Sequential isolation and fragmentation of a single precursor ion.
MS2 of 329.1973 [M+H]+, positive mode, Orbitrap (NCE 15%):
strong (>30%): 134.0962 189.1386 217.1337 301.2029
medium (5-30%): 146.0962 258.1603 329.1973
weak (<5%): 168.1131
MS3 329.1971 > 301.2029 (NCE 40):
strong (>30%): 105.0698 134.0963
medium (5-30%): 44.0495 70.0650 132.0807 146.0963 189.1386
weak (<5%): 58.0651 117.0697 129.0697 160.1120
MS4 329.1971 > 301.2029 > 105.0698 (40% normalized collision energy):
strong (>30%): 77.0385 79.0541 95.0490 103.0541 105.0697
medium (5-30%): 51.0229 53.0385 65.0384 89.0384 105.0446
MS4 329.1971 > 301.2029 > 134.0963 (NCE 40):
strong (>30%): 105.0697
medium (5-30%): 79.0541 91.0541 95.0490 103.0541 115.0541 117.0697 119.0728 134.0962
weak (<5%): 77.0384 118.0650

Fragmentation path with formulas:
C18H25N4O2+ -(CO)-> C17H25N4O+ -(C9H16N4O)-> C8H9+
C18H25N4O2+ -(CO)-> C17H25N4O+ -(C8H13N3O)-> C9H12N+
What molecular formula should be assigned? C18H24N4O2. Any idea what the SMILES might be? CC(C)c1noc(CN2CCCNC(=O)C2Cc2ccccc2)n1.
